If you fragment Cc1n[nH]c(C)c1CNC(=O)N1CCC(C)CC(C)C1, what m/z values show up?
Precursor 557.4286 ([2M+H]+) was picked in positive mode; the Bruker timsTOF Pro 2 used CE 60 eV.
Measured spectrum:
- STRONG: 97.0762 [C5H9N2+] 109.0761 [C6H9N2+] 152.0823 [C7H10N3O+] 154.1231 [C9H16NO+]
- MEDIUM: 171.1488 [C9H19N2O+] 183.1500 [C10H19N2O+] 279.2177 [C15H27N4O+]
- WEAK: 128.1434 [C8H18N+]
